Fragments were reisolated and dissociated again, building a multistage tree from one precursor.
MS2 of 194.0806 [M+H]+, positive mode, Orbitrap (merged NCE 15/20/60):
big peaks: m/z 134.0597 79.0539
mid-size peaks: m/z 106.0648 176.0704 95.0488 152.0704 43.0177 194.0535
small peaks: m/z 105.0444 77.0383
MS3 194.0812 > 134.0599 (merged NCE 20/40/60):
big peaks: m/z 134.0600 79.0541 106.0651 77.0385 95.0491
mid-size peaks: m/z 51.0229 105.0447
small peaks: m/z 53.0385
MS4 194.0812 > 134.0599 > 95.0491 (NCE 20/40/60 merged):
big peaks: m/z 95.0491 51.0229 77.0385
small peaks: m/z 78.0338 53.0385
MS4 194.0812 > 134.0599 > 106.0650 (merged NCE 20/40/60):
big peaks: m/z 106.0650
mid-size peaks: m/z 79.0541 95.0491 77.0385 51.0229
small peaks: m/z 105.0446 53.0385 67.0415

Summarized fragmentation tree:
C10H12NO3+ -(C2H4O2)-> C8H8NO+ -(C2HN)-> C6H7O+
C10H12NO3+ -(C2H4O2)-> C8H8NO+ -(CO)-> C7H8N+
{"formula": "C10H11NO3", "smiles": "CC(=O)Nc1c(C)cccc1C(=O)O", "name": "2-Acetamido-3-methylbenzoic acid"}
